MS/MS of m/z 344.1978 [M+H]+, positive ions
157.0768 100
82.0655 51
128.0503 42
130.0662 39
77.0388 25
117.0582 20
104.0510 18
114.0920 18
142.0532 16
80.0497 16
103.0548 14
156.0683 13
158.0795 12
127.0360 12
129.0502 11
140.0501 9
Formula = C19H25N3O3
Fragments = 157.0768 C10H9N2+, 156.0683 C10H8N2+, 142.0532 C9H6N2+, 128.0503 C9H6N+, 114.0920 C6H12NO+, 82.0655 C5H8N+, 80.0497 C5H6N+, 77.0388 C6H5+
Diagnostic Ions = 77.0388 = phenyl
Smiles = COCC1CC(OC)CN1C(=O)CCc1cnn(-c2ccccc2)c1
Name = 1-[(2S,4R)-4-methoxy-2-(methoxymethyl)pyrrolidin-1-yl]-3-(1-phenyl-1H-pyrazol-4-yl)propan-1-one
Instrument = Bruker timsTOF Pro 2
Collision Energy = 60 eV
Ccs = 179.1
